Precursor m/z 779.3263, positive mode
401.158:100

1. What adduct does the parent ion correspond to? [2M+Na]+
2. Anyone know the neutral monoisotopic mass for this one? 378.1692
3. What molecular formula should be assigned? C21H22N4O3
4. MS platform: Bruker timsTOF Pro 2
5. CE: 20/40/60 eV combined
6. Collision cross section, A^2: 270.0
